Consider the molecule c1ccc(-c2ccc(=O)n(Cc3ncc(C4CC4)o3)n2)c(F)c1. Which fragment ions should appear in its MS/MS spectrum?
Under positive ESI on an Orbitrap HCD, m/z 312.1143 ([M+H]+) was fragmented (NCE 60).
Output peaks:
Dominant: m/z 67.0540
Intermediate: m/z 65.0384, 69.0333, 122.0598 [C7H8NO+]
Minor: m/z 41.0385 [C3H5+], 94.0649 [C6H8N+]
